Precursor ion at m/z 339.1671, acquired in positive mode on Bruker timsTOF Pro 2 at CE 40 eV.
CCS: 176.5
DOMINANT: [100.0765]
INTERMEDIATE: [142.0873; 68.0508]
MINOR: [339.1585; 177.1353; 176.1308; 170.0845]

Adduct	[M+H]+
Formula	C15H22N4O5
Rdbe	7
Smiles	COC1CC(C(=O)N2CC(OCc3nc(C)no3)C2)N(C(C)=O)C1
